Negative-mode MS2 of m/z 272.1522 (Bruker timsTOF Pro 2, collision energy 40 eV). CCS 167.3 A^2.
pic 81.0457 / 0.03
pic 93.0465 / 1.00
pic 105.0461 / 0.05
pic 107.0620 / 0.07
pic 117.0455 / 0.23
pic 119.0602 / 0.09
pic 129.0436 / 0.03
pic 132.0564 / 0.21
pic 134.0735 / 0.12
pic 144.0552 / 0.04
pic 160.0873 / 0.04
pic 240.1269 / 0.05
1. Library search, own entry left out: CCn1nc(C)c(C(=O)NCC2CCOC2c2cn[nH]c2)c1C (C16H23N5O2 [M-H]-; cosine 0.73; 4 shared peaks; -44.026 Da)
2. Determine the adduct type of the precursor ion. [M-H]-
3. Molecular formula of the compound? C14H19N5O
4. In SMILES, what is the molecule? COC1CC(c2ncc[nH]2)N(Cc2cnc(C)nc2)C1
